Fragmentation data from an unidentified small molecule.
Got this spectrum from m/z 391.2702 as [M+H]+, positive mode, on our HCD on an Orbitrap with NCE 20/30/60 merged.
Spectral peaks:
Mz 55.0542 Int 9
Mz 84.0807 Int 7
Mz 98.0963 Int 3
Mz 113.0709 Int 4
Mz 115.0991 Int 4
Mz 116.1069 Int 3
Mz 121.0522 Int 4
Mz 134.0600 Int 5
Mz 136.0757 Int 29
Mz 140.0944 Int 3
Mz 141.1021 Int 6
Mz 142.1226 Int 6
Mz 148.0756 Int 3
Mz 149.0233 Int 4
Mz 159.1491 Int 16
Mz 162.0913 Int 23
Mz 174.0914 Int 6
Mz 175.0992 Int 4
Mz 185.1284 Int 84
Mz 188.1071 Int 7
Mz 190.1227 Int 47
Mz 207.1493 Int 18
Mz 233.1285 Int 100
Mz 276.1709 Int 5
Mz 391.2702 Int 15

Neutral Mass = 390.2631
Precursor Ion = C21H35N4O3+
Diagnostic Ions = 84.0807 = tetrahydropyridinium (piperidine type)
Formula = C21H34N4O3
Smiles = C(CN1CCOC(C)(C)C1)NC(=O)NC1CCN(c2ccccc2OC)CC1
